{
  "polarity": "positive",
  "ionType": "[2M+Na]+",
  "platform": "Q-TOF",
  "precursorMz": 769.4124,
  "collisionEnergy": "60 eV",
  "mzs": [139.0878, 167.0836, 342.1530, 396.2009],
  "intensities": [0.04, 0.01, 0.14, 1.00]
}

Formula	C19H27N5O3
Smiles	O=C(CN1CCN(C2CC2)C1=O)N1CCC(c2nc(C3CCC3)no2)CC1
